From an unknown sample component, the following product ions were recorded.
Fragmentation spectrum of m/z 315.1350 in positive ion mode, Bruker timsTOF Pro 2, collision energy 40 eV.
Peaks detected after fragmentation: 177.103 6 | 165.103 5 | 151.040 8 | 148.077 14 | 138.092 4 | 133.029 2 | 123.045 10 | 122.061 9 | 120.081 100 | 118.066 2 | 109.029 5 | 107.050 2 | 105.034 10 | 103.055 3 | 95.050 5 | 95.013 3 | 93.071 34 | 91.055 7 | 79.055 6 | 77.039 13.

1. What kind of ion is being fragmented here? [M+H]+
2. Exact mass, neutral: 314.1267
3. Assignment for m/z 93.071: C7H9+
4. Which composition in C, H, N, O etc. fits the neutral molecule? C17H18N2O4
5. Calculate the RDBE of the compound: 10
6. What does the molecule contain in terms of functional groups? carboxylic acid, amide, pyridine, furan
7. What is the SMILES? CC(C)c1cccc(C(=O)N2CCc3occc3C2C(=O)O)n1
